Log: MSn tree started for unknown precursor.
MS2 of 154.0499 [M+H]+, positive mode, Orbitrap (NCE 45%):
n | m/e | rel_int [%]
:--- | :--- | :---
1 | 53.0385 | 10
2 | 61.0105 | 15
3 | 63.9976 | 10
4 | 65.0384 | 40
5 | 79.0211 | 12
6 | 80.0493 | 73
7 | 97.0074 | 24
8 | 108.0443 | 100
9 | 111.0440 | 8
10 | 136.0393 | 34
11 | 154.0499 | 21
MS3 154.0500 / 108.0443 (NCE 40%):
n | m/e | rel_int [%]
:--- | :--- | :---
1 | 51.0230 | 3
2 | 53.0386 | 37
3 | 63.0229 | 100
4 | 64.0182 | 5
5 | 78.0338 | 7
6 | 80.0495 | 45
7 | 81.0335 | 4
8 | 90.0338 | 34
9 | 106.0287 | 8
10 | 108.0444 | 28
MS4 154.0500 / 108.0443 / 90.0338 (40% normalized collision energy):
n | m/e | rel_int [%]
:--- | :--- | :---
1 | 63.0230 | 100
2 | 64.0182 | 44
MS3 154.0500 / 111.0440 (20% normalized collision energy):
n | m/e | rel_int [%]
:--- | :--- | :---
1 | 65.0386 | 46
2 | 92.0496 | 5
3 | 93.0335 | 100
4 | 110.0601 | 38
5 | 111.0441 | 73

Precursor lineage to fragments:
C7H8NO3+, minus CH2O2 gives C6H6NO+, minus H2O gives C6H4N+
C7H8NO3+, minus CHNO gives C6H7O2+
- Predicted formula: C7H7NO3
- SMILES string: Nc1cc(C(=O)O)ccc1O
- Common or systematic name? 3-Amino-4-hydroxybenzoic acid
